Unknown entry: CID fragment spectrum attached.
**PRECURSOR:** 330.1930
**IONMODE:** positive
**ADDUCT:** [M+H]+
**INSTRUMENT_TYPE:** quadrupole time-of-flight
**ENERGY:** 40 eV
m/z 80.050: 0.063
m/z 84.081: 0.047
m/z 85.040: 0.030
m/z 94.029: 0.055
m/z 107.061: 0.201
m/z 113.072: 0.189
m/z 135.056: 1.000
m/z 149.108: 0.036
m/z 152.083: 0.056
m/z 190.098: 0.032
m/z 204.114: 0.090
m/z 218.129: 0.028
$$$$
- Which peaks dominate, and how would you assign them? 204.114 C11H14N3O+; 152.083 C7H10N3O+; 135.056 C7H7N2O+; 113.072 C5H9N2O+; 107.061 C6H7N2+; 94.029 C5H4NO+; 84.081 C5H10N+; 80.050 C5H6N+
- The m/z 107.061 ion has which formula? C6H7N2+
- Interpret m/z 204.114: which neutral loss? C6H10N2O
- Formula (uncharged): C17H23N5O2
- What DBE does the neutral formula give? 9
- Structure, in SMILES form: CCn1cc(OC2CCCC2NC(=O)c2cnc(C)nc2C)cn1
